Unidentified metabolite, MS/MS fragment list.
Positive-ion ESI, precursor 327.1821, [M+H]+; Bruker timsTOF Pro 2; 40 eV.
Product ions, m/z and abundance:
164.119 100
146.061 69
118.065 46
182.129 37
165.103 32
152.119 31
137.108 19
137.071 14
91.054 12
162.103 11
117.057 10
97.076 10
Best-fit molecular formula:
C18H22N4O2
Compound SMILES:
CCn1ccnc1C1OCCC1NC(=O)C1CC1c1cccnc1
